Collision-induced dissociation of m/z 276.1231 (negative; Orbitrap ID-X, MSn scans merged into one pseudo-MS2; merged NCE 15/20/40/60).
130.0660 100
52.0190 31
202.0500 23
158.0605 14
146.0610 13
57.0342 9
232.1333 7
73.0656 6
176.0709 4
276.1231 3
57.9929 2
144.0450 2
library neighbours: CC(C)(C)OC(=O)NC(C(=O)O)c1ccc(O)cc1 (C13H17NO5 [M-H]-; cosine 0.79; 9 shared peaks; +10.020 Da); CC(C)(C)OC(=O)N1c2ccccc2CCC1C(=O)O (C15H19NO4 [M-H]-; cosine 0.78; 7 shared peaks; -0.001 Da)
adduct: [M-H]-
formula: C15H19NO4
smiles: CC(C)(C)OC(=O)NC1(C(=O)O)CCc2ccccc21
